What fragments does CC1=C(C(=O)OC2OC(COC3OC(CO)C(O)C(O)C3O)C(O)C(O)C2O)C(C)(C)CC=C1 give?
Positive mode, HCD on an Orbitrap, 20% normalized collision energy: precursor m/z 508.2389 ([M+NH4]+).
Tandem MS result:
m/z        norm. int. Annotation
85.028     0.44       C4H5O2+
91.039     0.03       C3H7O3+
97.028     0.09       C5H5O2+
127.039    0.29       C6H7O3+
144.066    0.02
145.050    1.00       C6H9O4+
149.096    0.97       C10H13O+
163.060    0.50       C6H11O5+
167.107    0.94       C10H15O2+
289.092    0.03       C12H17O8+
324.129    0.03
325.113    0.08       C12H21O10+
430.089    0.04
